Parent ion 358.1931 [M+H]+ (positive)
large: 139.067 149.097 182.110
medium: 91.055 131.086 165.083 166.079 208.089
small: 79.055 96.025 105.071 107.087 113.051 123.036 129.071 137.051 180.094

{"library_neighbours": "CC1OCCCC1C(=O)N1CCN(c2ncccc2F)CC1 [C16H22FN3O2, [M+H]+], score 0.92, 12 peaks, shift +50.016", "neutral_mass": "357.1853", "formula": "C20H24FN3O2", "fragments": "208.089 C10H11FN3O+; 182.110 C9H13FN3+; 166.079 C8H9FN3+; 165.083 C9H10FN2+; 139.067 C7H8FN2+", "groups": "amide; alcohol; benzene ring; pyridine; piperazine; aryl fluoride", "smiles": "CC(c1ccccc1)C(C)(O)C(=O)N1CCN(c2ccc(F)cn2)CC1", "instrument": "Bruker timsTOF Pro 2", "collision_energy": "40 eV", "ccs": "181.4"}
